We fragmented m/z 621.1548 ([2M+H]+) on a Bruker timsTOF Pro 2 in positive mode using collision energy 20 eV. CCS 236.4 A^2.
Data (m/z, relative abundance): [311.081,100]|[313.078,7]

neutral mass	310.0736
formula	C12H14N4O4S
fragments	311.081 C12H15N4O4S+
